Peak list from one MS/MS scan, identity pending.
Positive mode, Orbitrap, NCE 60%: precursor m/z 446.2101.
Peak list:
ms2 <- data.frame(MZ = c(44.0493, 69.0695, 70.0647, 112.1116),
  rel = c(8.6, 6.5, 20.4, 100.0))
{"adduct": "[M+H]+", "neutral_mass": "445.2035", "precursor_ion": "C23H32N3O4S+", "fragments": "112.1116 C7H14N+, 70.0647 C4H8N+, 69.0695 C5H9+, 44.0493 C2H6N+", "formula": "C23H31N3O4S", "rdbe": "10", "groups": "ester; amide; methoxy; tertiary amine; pyridine; piperidine; thiophene", "smiles": "c12nc(C)c3c(c1c(NC(=O)CN1CCC(C)CC1)c(C(=O)OC)s2)CC(C)(C)OC3"}
